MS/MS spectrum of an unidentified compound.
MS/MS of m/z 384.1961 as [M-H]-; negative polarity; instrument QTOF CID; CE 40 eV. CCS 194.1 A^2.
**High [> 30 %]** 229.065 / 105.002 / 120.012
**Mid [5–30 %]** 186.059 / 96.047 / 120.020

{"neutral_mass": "385.2035", "precursor_ion": "C18H30N3O4S-", "formula": "C18H31N3O4S", "groups": "sulfonamide; urea; piperidine", "smiles": "O=C(NC1CCCN(S(=O)(=O)C2CC2)C1)N1CCCC(OC2CCC2)C1"}
